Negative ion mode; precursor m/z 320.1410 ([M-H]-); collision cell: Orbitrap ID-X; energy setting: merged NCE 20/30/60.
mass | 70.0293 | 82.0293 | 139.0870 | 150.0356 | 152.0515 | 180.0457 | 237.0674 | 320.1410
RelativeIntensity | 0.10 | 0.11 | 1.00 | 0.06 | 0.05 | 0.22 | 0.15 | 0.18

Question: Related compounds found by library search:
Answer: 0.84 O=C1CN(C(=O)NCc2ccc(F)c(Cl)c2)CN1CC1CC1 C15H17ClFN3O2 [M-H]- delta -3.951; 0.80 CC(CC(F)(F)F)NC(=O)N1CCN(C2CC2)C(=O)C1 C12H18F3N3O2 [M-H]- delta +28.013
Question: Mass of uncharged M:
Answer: 321.1489
Question: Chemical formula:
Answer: C16H20FN3O3
Question: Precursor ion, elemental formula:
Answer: C16H19FN3O3-
Question: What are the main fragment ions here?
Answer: 152.0515 C8H7FNO-, 150.0356 C8H5FNO-, 139.0870 C7H11N2O-, 82.0293 C4H4NO-, 70.0293 C3H4NO-
Question: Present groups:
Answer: lactam; methoxy; urea; benzene ring; piperazine; aryl fluoride
Question: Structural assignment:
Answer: COc1cc(F)cc(CNC(=O)N2CCN(C3CC3)C(=O)C2)c1
